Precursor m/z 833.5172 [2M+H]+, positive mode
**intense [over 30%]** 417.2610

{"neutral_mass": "416.2536", "formula": "C21H32N6O3", "instrument": "Bruker timsTOF Pro 2", "collision_energy": "20 eV", "ccs": "283.3"}
